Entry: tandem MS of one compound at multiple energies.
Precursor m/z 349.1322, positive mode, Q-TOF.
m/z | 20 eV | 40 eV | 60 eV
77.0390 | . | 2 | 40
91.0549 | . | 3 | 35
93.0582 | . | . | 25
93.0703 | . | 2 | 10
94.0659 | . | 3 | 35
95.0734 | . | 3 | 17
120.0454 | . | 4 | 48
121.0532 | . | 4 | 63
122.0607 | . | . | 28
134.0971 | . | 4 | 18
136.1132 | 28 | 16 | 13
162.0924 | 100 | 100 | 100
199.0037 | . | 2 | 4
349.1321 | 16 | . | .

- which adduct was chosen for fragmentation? [M+H]+
- Can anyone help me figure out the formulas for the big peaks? 162.0924 C10H12NO+; 136.1132 C9H14N+; 134.0971 C9H12N+; 122.0607 C7H8NO+; 120.0454 C7H6NO+; 95.0734 C6H9N+; 94.0659 C6H8N+; 93.0582 C6H7N+
- Formula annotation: C18H21ClN2O3
- Structure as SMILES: COc1cc(NC(=O)c2cc(C)n(C3CC3)c2C)c(OC)cc1Cl
